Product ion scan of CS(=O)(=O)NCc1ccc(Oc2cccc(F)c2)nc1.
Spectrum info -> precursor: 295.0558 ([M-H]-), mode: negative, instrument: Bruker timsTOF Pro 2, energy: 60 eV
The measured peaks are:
- s [> 30 %]: 111.026 [C6H4FO-]
- m [5–30 %]: 63.962 [O2S-]; 91.019 [C6H3O-]
- w [≤ 5 %]: 78.986 [CH3O2S-]
